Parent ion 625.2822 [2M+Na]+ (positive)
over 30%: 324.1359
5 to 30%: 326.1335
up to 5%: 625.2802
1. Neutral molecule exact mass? 301.1460
2. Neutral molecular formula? C13H23N3O3S
3. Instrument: Bruker timsTOF Pro 2
4. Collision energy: 20/40/60 eV combined
5. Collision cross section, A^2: 256.5
